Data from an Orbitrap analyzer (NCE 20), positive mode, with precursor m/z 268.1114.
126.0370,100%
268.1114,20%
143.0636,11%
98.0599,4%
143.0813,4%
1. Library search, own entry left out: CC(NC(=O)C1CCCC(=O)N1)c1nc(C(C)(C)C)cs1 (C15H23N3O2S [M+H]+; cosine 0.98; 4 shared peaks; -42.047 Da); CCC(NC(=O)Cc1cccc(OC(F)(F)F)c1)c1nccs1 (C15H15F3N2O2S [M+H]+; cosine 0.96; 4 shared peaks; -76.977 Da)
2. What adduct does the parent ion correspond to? [M+H]+
3. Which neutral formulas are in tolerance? C12H17N3O2S (-0.1 ppm), C10H11F2N7 (-1.0 ppm), C12H14F5N (-1.9 ppm), C10H19FNO4P (+2.1 ppm), C9H15F2N3O4 (+4.0 ppm); 9 CHNOPSFCl formulas within 5 ppm
4. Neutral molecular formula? C12H17N3O2S
5. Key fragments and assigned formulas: 143.0636 C6H11N2S+, 126.0370 C6H8NS+, 98.0599 C5H8NO+
6. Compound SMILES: Cc1cnc(C(C)NC(=O)C2CCCC(=O)N2)s1
